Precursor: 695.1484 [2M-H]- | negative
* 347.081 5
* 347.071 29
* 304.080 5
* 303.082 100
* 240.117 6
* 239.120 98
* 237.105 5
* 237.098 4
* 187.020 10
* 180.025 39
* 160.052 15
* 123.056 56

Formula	C16H16N2O5S
Smiles	Cn1cccc(NS(=O)(=O)c2cc(C(=O)O)cc3c2CCC3)c1=O
Instrument	Bruker timsTOF Pro 2
Collision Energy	60 eV
Ccs	245.7
